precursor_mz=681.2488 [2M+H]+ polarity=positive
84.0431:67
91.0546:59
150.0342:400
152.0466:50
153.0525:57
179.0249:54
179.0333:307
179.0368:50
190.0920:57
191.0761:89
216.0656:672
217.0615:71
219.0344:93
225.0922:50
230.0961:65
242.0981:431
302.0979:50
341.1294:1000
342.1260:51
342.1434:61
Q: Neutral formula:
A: C19H17FN2O3
Q: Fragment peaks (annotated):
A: 341.1294 C19H18FN2O3+, 242.0981 C15H13FNO+, 216.0656 C12H10NO3+, 91.0546 C7H7+, 84.0431 C4H6NO+
Q: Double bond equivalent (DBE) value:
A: 12
Q: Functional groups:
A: amide, imide, benzene ring, aryl fluoride
Q: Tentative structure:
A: Cc1cc(F)ccc1NC(=O)c1ccc(CN2C(=O)CCC2=O)cc1
Q: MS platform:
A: Bruker timsTOF Pro 2
Q: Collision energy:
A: 60 eV
